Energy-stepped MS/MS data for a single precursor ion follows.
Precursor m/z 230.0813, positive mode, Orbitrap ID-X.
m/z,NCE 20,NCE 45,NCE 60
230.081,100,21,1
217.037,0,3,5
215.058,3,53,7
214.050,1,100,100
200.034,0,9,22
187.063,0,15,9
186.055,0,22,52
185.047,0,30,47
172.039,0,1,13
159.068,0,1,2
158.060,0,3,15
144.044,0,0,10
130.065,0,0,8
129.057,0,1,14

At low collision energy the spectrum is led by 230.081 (C13H12NO3+); at high energy, 214.050 (C12H8NO3+) takes over.
Adduct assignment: [M+H]+. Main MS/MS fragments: 215.058 C12H9NO3+, 214.050 C12H8NO3+, 200.034 C11H6NO3+, 187.063 C11H9NO2+, 186.055 C11H8NO2+, 185.047 C11H7NO2+, 172.039 C10H6NO2+, 158.060 C10H8NO+. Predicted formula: C13H11NO3. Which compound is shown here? Pteleine. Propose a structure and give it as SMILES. COc1ccc2nc3occc3c(OC)c2c1.
